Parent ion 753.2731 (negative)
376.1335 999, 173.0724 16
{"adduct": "[2M-H]-", "formula": "C18H23N3O4S", "precursor_ion": "C36H45N6O8S2-", "smiles": "COc1cccc(-c2cc(C(=O)NC3CCC(S(C)(=O)=O)CC3)[nH]n2)c1", "instrument": "Bruker timsTOF Pro 2", "collision_energy": "40 eV", "ccs": "276.0"}
